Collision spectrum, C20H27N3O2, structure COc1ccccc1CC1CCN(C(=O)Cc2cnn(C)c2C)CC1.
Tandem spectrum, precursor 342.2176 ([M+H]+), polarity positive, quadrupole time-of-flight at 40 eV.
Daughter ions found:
91.055 3 C7H7+
98.097 3 C6H12N+
109.077 100 C6H9N2+
121.065 12 C8H9O+
137.071 8 C7H9N2O+
147.081 3 C10H11O+
206.155 51 C13H20NO+
220.146 6 C12H18N3O+
